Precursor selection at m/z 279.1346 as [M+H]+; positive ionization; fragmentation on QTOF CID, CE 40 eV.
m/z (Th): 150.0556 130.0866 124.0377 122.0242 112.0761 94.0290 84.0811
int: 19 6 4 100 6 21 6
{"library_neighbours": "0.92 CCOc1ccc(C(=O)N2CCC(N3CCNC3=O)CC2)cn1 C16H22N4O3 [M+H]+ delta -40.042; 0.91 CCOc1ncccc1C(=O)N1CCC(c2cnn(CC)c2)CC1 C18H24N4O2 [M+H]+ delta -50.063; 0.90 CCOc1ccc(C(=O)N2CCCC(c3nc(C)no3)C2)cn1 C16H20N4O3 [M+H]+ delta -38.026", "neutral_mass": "278.1267", "candidate_formulas": "C14H24ClFS (+0.7 ppm), C14H18N2O4 (+2.4 ppm), C8H19N6O3P (+6.1 ppm), C14H18F4O (-7.4 ppm), C14H19ClN4 (-9.0 ppm); 20 CHNOPSFCl formulas within 10 ppm", "formula": "C14H18N2O4", "diagnostic_ions": "84.0811 = tetrahydropyridinium (piperidine type)", "smiles": "CCOc1ncccc1C(=O)N1CCCC(C(=O)O)C1"}
